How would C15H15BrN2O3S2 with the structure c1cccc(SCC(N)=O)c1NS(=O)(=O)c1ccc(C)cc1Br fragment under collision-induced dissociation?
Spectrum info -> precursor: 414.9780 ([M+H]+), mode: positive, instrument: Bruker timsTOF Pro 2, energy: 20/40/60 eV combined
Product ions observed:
93.0579	999
124.0222	91
132.0451	150
136.0225	201
165.0251	340
182.0515	574
232.9268	95
